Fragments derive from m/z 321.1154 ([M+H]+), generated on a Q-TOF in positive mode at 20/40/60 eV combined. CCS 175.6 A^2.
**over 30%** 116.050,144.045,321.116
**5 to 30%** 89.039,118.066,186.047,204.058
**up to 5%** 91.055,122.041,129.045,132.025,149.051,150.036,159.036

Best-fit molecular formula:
C18H13FN4O
Inferred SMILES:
O=C(Nc1c[nH]nc1-c1ccccc1F)c1ccc2[nH]ccc2c1
